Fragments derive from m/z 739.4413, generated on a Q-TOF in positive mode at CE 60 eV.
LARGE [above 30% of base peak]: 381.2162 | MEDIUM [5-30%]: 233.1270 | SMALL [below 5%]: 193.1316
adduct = [2M+Na]+
neutral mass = 358.2256
formula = C21H30N2O3
fragments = 233.1270 C11H18N2NaO2+
rdbe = 8
smiles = O=C(COc1ccc2c(c1)CCCC2)N1CCCC1CN1CCOCC1
